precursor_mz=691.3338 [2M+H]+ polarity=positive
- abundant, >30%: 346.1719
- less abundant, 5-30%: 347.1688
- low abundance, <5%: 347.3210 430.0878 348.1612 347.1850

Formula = C17H23N5OS
Instrument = Bruker timsTOF Pro 2
Collision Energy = 20 eV
Ccs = 246.5
